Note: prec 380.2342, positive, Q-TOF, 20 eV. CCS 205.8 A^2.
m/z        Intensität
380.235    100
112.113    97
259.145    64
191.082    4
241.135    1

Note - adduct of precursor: [M+H]+
Formula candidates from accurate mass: C22H34ClNO2 (-2.3 ppm), C23H29N3O2 (+2.5 ppm), C15H30F5N3O2 (+2.9 ppm), C28H29N (-8.1 ppm), C16H34N3O5P (+8.7 ppm); 35 CHNOPSFCl formulas within 10 ppm
Which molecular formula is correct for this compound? C23H29N3O2
Formula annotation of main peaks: 259.145 C15H19N2O2+; 191.082 C10H11N2O2+; 112.113 C7H14N+
2D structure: Cc1ccc(CNC(=O)c2ccccc2NC(=O)CN(C)C2CCCC2)cc1
